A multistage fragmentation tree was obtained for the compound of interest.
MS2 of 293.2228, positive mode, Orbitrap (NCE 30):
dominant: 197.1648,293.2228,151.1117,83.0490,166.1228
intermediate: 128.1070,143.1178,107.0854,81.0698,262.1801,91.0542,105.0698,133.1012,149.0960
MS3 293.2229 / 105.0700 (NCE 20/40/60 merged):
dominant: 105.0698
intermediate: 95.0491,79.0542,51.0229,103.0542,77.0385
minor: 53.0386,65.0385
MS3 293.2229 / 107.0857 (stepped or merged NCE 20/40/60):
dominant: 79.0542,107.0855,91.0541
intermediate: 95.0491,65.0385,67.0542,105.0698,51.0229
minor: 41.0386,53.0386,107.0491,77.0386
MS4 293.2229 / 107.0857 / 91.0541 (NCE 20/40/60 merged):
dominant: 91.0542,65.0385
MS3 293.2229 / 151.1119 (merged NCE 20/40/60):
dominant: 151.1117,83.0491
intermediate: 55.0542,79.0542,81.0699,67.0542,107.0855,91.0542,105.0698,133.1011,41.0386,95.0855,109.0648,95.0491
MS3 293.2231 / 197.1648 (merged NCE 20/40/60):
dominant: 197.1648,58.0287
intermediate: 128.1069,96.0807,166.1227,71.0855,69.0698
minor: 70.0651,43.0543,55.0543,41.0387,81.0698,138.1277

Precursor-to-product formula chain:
C17H29N2O2+, minus C9H20N2O2 gives C8H9+
C17H29N2O2+, minus C9H18N2O2 gives C8H11+, minus CH4 gives C7H7+
C17H29N2O2+, minus C7H14N2O gives C10H15O+
C17H29N2O2+, minus C6H8O gives C11H21N2O+
Question: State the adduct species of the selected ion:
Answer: [M+H]+
Question: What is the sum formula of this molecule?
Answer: C17H28N2O2
Question: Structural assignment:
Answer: CNC(=O)C1CCCC1NC1C2CCOC2C12CCCC2
